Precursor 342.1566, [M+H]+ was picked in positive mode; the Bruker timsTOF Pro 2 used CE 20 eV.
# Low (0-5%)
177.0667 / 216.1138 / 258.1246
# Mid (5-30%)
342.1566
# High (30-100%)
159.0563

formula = C17H19N5O3
smiles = Cc1cc(C(=O)N2CC(C)OC(c3nnc(C)o3)C2)c2n[nH]cc2c1
